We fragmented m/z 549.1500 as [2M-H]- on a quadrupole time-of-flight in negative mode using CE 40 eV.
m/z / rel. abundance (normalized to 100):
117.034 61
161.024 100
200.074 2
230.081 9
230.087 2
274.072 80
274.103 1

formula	C14H13NO5
groups	carboxylic acid, amide, benzene ring, morpholine, furan
smiles	O=C(O)C1COCCN1C(=O)c1cc2ccccc2o1
name	4-(1-benzofuran-2-carbonyl)morpholine-3-carboxylic acid
